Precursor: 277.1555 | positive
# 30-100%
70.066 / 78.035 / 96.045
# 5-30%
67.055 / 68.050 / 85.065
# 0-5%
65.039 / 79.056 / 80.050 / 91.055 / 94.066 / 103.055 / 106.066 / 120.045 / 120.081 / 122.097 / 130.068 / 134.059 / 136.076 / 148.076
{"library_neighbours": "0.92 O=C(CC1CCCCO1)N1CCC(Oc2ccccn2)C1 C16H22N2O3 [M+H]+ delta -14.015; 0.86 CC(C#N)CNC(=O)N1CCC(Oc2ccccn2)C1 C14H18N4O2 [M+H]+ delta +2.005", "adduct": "[M+H]+", "candidate_formulas": "C8H20N8OS (+0.5 ppm), C12H21FN2O4 (-1.1 ppm), C13H25O4P (-3.0 ppm), C15H20N2O3 (+3.0 ppm), C15H23ClF2 (+9.4 ppm); 14 CHNOPSFCl formulas within 10 ppm", "formula": "C15H20N2O3", "precursor_ion": "C15H21N2O3+", "fragments": "96.045 C5H6NO+; 85.065 C5H9O+; 78.035 C5H4N+; 70.066 C4H8N+; 67.055 C5H7+", "diagnostic_ions": "70.066 = pyrrolinium (proline/pyrrolidine immonium)", "groups": "amide, pyridine, pyrrolidine", "smiles": "CC1CCC(C(=O)N2CCC(Oc3ccccn3)C2)O1", "instrument": "Bruker timsTOF Pro 2", "collision_energy": "60 eV", "ccs": "163.8"}
